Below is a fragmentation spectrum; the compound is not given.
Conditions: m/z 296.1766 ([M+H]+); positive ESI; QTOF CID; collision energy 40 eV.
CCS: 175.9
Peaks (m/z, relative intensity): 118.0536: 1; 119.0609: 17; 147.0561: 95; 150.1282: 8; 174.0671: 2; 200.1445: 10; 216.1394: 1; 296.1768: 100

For [M+H]+ the neutral molecule weighs 296.1766 - 1.0073 = 295.1693.
Neutral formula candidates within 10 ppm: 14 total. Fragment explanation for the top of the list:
C15H22FN3O2 -1.0 ppm, 99%
C10H23ClFN7 +1.9 ppm, 79%
C18H21N3O +2.9 ppm, 100%
C11H18FN9 +8.1 ppm, 27%
C15H25N3OS -8.5 ppm, 99%
Most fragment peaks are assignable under C18H21N3O, so it is kept (+2.9 ppm, RDBE 10).
The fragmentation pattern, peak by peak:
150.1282 C10H16N+, loss of C8H6N2O
147.0561 C8H7N2O+, loss of C10H15N
119.0609 C7H7N2+, loss of C11H15NO
Fragment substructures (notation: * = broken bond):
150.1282 *N1CC2C3CCC(C3)C2(C)C1
147.0561 *C(=O)c1ccc2nccn2c1
119.0609 *c1ccc2nccn2c1
Best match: (1S,2RS,7R)-4-{imidazo[1,2-a]pyridine-6-carbonyl}-2-methyl-4-azatricyclo[5.2.1.0,2,6]decane (C18H21N3O), SMILES CC12CN(C(=O)c3ccc4nccn4c3)CC1C1CCC2C1
A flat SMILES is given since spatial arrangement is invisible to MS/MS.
